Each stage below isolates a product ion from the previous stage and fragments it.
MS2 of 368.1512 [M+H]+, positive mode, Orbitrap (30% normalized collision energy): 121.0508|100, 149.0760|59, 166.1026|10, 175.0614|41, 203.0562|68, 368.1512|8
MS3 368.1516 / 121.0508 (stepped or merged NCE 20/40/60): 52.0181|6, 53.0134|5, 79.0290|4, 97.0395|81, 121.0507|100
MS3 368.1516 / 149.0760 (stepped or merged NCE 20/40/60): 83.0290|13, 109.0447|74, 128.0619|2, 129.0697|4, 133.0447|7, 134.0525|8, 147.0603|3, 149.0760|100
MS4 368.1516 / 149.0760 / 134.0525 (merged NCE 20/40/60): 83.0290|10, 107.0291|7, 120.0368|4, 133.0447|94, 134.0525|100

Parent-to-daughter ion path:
C19H19FN5O2+, minus C14H14FNO2 gives C5H5N4+
C19H19FN5O2+, minus C9H9N5O2 gives C10H10F+, minus CH3 gives C9H7F+
Q: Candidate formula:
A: C19H18FN5O2
Q: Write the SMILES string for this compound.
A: c1(CCC(=O)N2CCCC2c2cccc(F)c2)nc(-c2ncccn2)no1
